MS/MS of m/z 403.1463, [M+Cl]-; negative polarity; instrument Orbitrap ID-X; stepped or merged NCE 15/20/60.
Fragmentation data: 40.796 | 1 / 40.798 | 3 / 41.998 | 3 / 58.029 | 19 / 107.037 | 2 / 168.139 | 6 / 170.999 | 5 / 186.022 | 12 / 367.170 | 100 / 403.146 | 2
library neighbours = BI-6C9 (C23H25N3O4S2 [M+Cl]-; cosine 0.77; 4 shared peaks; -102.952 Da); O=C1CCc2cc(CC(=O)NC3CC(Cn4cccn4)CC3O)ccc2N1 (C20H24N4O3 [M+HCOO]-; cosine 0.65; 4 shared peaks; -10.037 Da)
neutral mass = 368.1770
formula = C18H28N2O4S
rdbe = 6
smiles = COc1ccc(S(=O)(=O)NCCC(=O)NC2CCCCCCC2)cc1
